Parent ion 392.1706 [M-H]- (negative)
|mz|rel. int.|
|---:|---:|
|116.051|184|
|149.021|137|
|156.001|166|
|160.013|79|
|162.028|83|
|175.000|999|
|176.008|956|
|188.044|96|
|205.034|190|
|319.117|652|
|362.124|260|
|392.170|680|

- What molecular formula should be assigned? C19H22F3N5O
- Write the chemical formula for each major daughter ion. 362.124 C17H15F3N5O-, 319.117 C16H14F3N4-, 205.034 C6H4F3N4O-, 176.008 C5HF3N3O-, 116.051 C8H6N-
- SMILES: CCn1ncc(NC(=O)N2CCCN3c4ccccc4CC3C2)c1C(F)(F)F
- Instrument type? Bruker timsTOF Pro 2
- CE: 40 eV
- Collision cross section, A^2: 191.8
